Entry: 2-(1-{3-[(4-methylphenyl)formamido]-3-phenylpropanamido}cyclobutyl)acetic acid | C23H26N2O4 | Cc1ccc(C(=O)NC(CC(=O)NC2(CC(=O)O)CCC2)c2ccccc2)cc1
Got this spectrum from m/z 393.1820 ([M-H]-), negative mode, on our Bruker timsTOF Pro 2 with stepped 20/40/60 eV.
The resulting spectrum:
mass|abundance|ion
128.0721|0.296|C6H10NO2-
134.0614|0.162|C8H8NO-
146.0611|0.237|C9H8NO-
186.0925|0.022|C12H12NO-
258.1144|0.470|C15H16NO3-
281.1298|0.159|C17H17N2O2-
393.1823|1.000|C23H25N2O4-
Collision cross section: 198.1
